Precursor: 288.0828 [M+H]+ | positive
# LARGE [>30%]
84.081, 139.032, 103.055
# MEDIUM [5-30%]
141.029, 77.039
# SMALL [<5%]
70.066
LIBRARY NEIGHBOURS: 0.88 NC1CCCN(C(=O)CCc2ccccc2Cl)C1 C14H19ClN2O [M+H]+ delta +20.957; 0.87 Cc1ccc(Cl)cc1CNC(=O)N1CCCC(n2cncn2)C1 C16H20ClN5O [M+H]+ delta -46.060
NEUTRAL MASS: 287.0747
FORMULA: C13H18ClNO2S
FRAGMENTS: 139.032 C8H8Cl+; 103.055 C8H7+; 84.081 C5H10N+
DIAGNOSTIC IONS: 84.081 = tetrahydropyridinium (piperidine type); 77.039 = phenyl
GROUPS: sulfonamide, benzene ring, piperidine, aryl chloride
SMILES: Cc1cc(S(=O)(=O)N2CCCCC2)c(C)cc1Cl
NAME: 1-(4-chloro-2,5-dimethylbenzenesulfonyl)piperidine
INSTRUMENT: Bruker timsTOF Pro 2
COLLISION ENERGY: 40 eV
CCS: 159.9
